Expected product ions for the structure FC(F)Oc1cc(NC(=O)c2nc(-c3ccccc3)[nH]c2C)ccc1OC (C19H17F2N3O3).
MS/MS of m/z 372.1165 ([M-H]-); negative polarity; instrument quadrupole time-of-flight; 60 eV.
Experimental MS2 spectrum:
strong (>30%): 105.0226 123.0332 125.0289 157.0778 173.0295 [C7H5F2NO2-]
medium (5-30%): 122.0254 133.0168 153.0238
Ion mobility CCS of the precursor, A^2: 193.2
